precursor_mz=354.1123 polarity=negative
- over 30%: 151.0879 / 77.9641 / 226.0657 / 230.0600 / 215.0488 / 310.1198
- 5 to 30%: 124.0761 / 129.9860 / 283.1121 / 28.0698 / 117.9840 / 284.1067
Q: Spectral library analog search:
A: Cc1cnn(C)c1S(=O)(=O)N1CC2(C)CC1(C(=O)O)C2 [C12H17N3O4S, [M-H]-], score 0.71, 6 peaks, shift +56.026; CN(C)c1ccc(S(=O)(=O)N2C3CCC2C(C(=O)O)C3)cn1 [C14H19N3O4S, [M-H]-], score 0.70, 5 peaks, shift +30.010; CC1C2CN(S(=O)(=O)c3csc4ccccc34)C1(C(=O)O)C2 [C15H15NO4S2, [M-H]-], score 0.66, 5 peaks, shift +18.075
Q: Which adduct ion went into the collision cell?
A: [M-H]-
Q: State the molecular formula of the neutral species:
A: C15H21N3O5S
Q: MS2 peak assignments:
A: 230.0600 C8H12N3O3S-; 226.0657 C9H12N3O2S-; 215.0488 C8H11N2O3S-; 151.0879 C8H11N2O-; 77.9641 NO2S-
Q: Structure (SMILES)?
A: CC1C2CN(S(=O)(=O)c3cnn(C4CCOCC4)c3)C1(C(=O)O)C2
Q: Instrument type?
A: Bruker timsTOF Pro 2
Q: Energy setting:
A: 40 eV
Q: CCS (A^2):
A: 187.6
